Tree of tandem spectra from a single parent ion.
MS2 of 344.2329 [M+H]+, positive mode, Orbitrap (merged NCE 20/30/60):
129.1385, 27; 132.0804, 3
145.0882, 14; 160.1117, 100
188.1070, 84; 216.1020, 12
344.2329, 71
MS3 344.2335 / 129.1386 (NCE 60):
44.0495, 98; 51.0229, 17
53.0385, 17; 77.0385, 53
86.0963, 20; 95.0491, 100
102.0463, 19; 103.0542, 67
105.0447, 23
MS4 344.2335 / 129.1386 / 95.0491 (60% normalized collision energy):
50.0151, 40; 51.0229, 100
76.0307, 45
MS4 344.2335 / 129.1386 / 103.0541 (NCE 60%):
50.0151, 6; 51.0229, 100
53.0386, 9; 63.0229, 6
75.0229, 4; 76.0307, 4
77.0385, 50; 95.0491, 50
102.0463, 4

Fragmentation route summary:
C20H30N3O2+, minus C13H13NO2 gives C7H17N2+
1. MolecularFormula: C20H29N3O2
2. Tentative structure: N1(C(=O)CN2C(=O)C(C)(C)c3cc(C)ccc32)CCN(CCC)CC1
3. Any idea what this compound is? 3,3,5-TRIMETHYL-1-[2-OXO-2-(4-PROPYLPIPERAZIN-1-YL)ETHYL]-2,3-DIHYDRO-1H-INDOL-2-ONE
